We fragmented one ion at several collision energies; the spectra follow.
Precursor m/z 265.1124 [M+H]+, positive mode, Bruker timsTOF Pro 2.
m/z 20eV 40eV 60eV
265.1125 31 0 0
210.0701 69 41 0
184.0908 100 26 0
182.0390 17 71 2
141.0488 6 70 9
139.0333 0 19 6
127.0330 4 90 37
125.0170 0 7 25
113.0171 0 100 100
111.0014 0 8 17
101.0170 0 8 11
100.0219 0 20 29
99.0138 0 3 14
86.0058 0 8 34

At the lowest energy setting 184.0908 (C8H14N3S+) is the base peak; at the highest, 113.0171 (C4H5N2S+) is.
fragments	210.0701 C9H12N3OS+, 184.0908 C8H14N3S+, 182.0390 C7H8N3OS+, 141.0488 C6H9N2S+, 139.0333 C6H7N2S+, 127.0330 C5H7N2S+, 125.0170 C5H5N2S+, 113.0171 C4H5N2S+
formula	C12H16N4OS
smiles	C#CCNC(=O)N1CCCN(c2nccs2)CC1
